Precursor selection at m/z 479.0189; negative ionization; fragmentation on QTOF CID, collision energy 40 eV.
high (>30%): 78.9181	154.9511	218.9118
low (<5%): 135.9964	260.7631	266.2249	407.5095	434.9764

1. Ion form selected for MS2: [M-H]-
2. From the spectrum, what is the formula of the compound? C19H18BrFN4O3S
3. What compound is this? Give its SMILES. O=C(CCCS(=O)(=O)c1ccc(Br)cc1)Nc1ncn(Cc2cccc(F)c2)n1
4. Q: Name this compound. 4-(4-bromobenzenesulfonyl)-N-{1-[(3-fluorophenyl)methyl]-1H-1,2,4-triazol-3-yl}butanamide
